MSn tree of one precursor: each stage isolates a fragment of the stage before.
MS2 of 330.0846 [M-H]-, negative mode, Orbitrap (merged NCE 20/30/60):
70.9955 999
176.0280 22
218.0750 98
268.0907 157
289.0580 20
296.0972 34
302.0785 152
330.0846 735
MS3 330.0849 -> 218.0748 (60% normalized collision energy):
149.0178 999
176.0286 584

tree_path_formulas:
C15H16N5S2- -(C4H4N2S)-> C11H12N3S-
- So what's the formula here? C15H17N5S2
- Compound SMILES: Cc1nnsc1CNc1ncnc2sc3c(c12)CCC(C)C3
